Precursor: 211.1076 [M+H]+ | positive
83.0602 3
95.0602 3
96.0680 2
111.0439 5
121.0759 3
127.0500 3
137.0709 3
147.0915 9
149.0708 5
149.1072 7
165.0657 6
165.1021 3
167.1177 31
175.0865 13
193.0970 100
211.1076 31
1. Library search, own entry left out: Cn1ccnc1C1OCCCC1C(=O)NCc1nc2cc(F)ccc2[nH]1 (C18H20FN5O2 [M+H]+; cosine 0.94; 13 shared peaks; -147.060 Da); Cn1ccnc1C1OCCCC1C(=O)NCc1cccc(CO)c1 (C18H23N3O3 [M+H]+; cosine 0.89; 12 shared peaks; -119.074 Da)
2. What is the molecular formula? C10H14N2O3
3. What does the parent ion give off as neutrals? H2O (water) to 193.0970, H4O2 (two waters) to 175.0865, CO2 (carbon dioxide) to 167.1177
4. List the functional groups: carboxylic acid, imidazole
5. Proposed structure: Cn1ccnc1C1OCCCC1C(=O)O
6. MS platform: Orbitrap ID-X
7. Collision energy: 30% (normalized)
